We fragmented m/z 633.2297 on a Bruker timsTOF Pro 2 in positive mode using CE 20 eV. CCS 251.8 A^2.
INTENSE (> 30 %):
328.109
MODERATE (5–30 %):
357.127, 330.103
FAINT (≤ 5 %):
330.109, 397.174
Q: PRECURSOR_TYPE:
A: [2M+Na]+
Q: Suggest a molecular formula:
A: C15H19N3O2S
Q: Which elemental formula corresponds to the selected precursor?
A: C30H38N6NaO4S2+
Q: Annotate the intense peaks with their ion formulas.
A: 328.109 C15H19N3NaO2S+
